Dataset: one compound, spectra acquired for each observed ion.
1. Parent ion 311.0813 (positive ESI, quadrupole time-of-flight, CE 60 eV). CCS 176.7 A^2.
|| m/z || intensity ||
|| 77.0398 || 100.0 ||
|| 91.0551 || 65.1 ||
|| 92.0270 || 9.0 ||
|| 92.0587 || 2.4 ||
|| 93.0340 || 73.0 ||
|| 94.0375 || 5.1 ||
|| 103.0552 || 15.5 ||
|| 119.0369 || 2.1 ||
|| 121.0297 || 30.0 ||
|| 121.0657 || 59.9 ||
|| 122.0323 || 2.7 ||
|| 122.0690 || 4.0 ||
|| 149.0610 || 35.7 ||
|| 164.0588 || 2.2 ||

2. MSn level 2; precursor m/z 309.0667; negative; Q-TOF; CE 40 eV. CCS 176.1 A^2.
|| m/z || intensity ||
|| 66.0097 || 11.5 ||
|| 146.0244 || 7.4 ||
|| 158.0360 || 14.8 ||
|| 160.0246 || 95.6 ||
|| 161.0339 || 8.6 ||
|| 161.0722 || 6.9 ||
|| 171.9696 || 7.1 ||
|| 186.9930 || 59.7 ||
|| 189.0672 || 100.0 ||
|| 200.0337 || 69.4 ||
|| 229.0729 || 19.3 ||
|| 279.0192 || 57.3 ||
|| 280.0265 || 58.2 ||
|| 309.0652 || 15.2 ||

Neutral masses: 310.0740 from 311.0813 as [M+H]+; 310.0740 from 309.0667 as [M-H]-.
Formula	C12H14N4O4S
Fragments	from the [M+H]+ precursor, 149.0610 C9H9O2+; 121.0657 C8H9O+; 93.0340 C6H5O+; 91.0551 C7H7+; 77.0398 C6H5+
Smiles	CCOc1cccc(C(=O)Nc2nnc(S(C)(=O)=O)[nH]2)c1
